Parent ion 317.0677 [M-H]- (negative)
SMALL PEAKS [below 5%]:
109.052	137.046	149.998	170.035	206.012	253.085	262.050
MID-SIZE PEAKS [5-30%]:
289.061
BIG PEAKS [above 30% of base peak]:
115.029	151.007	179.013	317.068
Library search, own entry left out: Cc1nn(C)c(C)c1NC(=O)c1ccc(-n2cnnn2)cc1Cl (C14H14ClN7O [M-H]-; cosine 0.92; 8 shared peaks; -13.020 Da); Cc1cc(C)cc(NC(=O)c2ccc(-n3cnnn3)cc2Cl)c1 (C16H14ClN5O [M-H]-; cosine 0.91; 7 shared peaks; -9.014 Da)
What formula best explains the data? C12H11ClN8O
RDB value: 11
Name: 2-chloro-N-[(4-methyl-4H-1,2,4-triazol-3-yl)methyl]-4-(1H-1,2,3,4-tetrazol-1-yl)benzamide
Connectivity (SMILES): Cn1cnnc1CNC(=O)c1ccc(-n2cnnn2)cc1Cl
Which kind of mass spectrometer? Bruker timsTOF Pro 2
Which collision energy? 20 eV
CCS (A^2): 174.0
